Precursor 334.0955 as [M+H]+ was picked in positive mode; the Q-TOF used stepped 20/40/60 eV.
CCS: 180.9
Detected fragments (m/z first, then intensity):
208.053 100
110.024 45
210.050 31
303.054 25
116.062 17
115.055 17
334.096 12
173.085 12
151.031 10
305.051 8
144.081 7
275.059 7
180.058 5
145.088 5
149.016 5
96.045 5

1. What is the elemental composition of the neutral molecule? C16H16ClN3O3
2. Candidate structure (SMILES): Cc1ocnc1C(=O)NC1CC(=O)N(C)C1c1ccc(Cl)cc1
